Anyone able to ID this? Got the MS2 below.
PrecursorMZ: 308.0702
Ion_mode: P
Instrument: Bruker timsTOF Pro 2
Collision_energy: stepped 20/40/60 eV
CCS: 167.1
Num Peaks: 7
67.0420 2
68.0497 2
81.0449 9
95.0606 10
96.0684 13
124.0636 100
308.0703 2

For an [M+H]+ ion, the uncharged species has mass 308.0702 - 1.0073 = 307.0629 Da.
Accurate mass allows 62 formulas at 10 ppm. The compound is C13H13N3O4S (+0.8 ppm, 9 rings plus double bonds).
Proposed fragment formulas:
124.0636 C6H8N2O+, loss of C7H6NO3S
96.0684 C5H8N2+, loss of C8H6NO4S
95.0606 C5H7N2+, loss of C8H7NO4S
81.0449 C4H5N2+, loss of C9H9NO4S
For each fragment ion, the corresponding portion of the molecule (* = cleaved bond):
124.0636 *Nc1cccn(C)c1=O
The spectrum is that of 4-[(1-methyl-2-oxo-1,2-dihydropyridin-3-yl)sulfamoyl]benzamide, C13H13N3O4S, SMILES O=S(=O)(Nc1cccn(C)c1=O)c1ccc(C(N)=O)cc1.
Heads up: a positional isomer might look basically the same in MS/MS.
